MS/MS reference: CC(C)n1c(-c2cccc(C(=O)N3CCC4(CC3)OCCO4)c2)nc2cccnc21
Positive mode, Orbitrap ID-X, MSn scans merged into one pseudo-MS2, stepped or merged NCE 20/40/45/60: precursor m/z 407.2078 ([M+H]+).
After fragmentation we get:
above 30% of base peak: 83.049 [C5H7O+]	194.071 [C12H8N3+]	222.066 [C13H8N3O+]	239.093	321.135 [C18H17N4O2+]	407.208 [C23H27N4O3+]
5-30%: 93.045	140.049 [C10H6N+]	167.060	193.063 [C12H7N3+]	195.079 [C12H9N3+]	196.087 [C12H10N3+]	251.093 [C14H11N4O+]	365.160 [C20H21N4O3+]
below 5%: 55.054 [C4H7+]	103.029 [C6H3N2+]	127.075 [C7H11O2+]	166.053	185.071	266.092
